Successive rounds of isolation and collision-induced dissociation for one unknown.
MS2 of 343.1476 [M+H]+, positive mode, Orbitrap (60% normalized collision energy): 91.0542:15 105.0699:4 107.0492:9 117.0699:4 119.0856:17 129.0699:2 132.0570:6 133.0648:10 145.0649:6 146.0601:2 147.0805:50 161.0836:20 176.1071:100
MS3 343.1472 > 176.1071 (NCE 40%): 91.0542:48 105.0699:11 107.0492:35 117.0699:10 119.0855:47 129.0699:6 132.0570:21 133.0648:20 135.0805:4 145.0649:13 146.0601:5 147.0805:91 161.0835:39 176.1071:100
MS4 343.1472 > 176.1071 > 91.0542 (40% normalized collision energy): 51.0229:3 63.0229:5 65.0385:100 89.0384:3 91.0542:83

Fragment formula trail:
C19H23N2O2S+ -(C8H9NOS)-> C11H14NO+ -(C4H7NO)-> C7H7+
Top-ranked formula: C19H22N2O2S
Any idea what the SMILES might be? CSc1cccc(NC(=O)CN2CCc3ccc(O)cc3CC2)c1
